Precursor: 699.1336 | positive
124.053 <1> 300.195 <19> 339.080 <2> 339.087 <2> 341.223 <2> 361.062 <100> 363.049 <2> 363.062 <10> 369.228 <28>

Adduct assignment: [2M+Na]+
Theoretical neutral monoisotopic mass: 338.0725
Elemental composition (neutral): C18H14N2O3S
Precursor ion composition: C36H28N4NaO6S2+
Can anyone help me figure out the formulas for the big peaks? 361.062 C18H14N2NaO3S+
Unsaturation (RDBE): 13
Which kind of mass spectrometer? Bruker timsTOF Pro 2
Which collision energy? 40 eV
Collision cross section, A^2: 267.2
